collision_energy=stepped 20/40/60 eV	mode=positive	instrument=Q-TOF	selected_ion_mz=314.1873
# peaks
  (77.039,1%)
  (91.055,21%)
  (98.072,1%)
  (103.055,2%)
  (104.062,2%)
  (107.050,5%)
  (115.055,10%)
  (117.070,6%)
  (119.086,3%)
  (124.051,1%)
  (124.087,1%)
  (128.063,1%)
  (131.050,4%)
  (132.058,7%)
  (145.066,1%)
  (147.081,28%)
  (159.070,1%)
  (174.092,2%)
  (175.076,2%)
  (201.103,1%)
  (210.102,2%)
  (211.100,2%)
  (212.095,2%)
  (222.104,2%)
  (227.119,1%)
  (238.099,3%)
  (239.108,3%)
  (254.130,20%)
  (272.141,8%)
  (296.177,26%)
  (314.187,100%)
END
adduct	[M+H]+
formula	C18H23N3O2
smiles	COc1cccc(C2(C(=O)Nc3nn(C(C)C)cc3C)CC2)c1
